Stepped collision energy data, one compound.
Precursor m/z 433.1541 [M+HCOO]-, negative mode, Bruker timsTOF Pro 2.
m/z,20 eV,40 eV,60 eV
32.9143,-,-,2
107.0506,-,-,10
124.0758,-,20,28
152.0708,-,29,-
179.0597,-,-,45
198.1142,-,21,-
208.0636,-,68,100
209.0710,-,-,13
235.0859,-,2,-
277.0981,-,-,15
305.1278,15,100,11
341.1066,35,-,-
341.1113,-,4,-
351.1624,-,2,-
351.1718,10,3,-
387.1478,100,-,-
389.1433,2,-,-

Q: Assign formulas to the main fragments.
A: 387.1478 C21H24ClN2O3-; 341.1066 C19H18ClN2O2-; 277.0981 C17H13N2O2-; 209.0710 C13H9N2O-; 198.1142 C10H16NO3-; 152.0708 C8H10NO2-; 124.0758 C7H10NO-; 107.0506 C7H7O-
Q: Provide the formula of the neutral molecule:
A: C21H25ClN2O3
Q: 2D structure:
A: CCOC1CC(O)(CNC(=O)c2cc(-c3ccccn3)ccc2Cl)C1(C)C
